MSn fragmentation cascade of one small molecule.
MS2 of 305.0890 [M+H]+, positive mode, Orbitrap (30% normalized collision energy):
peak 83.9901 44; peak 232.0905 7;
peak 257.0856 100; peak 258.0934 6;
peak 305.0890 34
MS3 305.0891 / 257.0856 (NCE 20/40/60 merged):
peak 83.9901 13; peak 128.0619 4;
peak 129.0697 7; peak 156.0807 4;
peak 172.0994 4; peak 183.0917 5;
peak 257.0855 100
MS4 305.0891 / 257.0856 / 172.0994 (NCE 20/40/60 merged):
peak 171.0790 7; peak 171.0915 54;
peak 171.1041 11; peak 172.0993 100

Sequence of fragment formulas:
C14H17N4S2+, minus CH4S gives C13H13N4S+
Which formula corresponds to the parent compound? C14H16N4S2
Output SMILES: CSCc1nnc2sc(CCCc3ccccc3)nn12
